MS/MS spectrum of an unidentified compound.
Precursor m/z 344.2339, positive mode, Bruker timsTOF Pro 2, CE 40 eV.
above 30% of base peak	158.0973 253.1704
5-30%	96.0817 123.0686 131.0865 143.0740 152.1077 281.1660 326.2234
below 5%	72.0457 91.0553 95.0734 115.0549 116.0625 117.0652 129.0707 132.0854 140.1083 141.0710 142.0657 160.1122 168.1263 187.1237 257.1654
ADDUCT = [M+H]+
FRAGMENTS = 253.1704 C17H21N2+; 158.0973 C11H12N+; 131.0865 C10H11+
FORMULA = C20H29N3O2
GROUPS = amide; alcohol; tertiary amine; nitrile; benzene ring; piperidine
SMILES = CN(C)C(=O)CC1(O)CCCN(Cc2ccccc2C(C)(C)C#N)C1
